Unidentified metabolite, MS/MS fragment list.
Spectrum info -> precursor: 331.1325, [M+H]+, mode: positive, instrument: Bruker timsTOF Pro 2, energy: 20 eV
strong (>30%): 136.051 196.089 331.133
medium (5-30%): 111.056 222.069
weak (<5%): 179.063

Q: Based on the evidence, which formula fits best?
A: C17H19ClN4O
Q: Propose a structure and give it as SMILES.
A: Cc1nnccc1NC(=O)N1CCC(c2cccc(Cl)c2)CC1
